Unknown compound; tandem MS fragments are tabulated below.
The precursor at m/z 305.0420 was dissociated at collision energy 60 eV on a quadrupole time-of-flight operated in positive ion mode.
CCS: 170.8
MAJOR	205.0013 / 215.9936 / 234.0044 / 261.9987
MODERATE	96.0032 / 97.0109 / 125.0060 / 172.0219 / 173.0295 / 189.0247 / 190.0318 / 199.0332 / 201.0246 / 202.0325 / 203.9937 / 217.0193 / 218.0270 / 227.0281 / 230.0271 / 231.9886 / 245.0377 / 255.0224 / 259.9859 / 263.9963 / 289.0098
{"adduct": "[M+H]+", "formula": "C14H12N2O2S2", "smiles": "COc1cc2nc(C=Cc3cncs3)sc2cc1OC", "name": "5,6-dimethoxy-2-[2-(1,3-thiazol-5-yl)ethenyl]-1,3-benzothiazole"}
